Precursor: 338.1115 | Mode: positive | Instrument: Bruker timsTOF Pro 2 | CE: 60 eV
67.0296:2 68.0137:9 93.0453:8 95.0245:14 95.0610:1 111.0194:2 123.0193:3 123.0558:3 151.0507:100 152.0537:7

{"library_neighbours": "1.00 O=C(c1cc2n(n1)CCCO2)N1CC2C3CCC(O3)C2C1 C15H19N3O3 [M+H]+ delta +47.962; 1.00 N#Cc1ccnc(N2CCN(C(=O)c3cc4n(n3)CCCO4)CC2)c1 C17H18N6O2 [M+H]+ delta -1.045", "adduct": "[M+H]+", "formula": "C16H14F3N3O2", "smiles": "O=C(c1cc2n(n1)CCCO2)N1CCc2c1cccc2C(F)(F)F"}
